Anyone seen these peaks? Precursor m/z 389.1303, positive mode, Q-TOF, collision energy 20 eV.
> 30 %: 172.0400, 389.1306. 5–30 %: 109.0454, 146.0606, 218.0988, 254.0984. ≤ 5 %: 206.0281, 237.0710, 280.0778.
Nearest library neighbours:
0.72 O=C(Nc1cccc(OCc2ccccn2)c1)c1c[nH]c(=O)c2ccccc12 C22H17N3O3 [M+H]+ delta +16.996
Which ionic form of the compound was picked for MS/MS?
[M+H]+
Which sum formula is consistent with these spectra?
C23H17FN2O3
PRECURSOR_FORMULA:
C23H18FN2O3+
Annotation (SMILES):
O=C(Nc1cccc(OCc2cccc(F)c2)c1)c1c[nH]c(=O)c2ccccc12
